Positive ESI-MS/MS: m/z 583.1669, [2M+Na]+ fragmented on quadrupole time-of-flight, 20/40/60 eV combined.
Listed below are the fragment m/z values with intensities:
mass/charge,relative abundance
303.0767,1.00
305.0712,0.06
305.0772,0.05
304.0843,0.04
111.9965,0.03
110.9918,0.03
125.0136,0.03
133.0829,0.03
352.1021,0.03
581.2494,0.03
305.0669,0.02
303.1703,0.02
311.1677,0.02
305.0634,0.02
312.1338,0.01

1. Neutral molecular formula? C13H16N2O3S
2. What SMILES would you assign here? N(C(=O)C1CC1C(=O)O)C1(c2nc(C)cs2)CCC1
3. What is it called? 2-{[1-(4-methyl-1,3-thiazol-2-yl)cyclobutyl]carbamoyl}cyclopropane-1-carboxylic acid
